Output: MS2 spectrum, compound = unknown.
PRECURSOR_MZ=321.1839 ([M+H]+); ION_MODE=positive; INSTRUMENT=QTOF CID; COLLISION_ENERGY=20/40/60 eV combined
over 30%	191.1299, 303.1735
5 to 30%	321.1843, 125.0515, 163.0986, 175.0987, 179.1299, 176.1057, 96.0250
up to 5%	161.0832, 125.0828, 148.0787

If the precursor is [M+H]+, then M = 321.1839 - 1.0073 = 320.1766 Da.
Formula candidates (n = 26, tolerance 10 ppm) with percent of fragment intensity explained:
C14H28N2O4S -1.1 ppm, 96%
C15H21FN6O +1.7 ppm, 99%
C15H29O5P +4.3 ppm, 94%
Formula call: C15H21FN6O | +1.7 ppm | RDBE 8
Peak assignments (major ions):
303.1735 C15H20FN6+, loss of water (H2O)
176.1057 C11H14NO+, loss of C4H8FN5
125.0515 C6H6FN2+, loss of C9H16N4O
96.0250 C5H3FN+, loss of C10H19N5O
This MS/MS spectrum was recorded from CN(C)c1nnc(C2CC(O)C(CNc3ccc(F)cn3)C2)[nH]1, which has the formula C15H21FN6O.
